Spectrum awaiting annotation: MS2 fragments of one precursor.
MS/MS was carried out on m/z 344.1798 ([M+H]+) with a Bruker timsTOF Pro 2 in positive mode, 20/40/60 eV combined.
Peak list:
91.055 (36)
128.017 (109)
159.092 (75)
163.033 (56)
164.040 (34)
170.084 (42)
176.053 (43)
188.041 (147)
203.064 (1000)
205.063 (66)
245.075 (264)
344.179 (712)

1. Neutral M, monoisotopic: 343.1718
2. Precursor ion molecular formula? C19H26N3OS+
3. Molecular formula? C19H25N3OS
4. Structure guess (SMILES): CC(=O)N(c1ccc(C)cc1)c1nc(CN2CCCC(C)C2)cs1
5. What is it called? N-(4-methylphenyl)-N-{4-[(3-methylpiperidin-1-yl)methyl]-1,3-thiazol-2-yl}acetamide
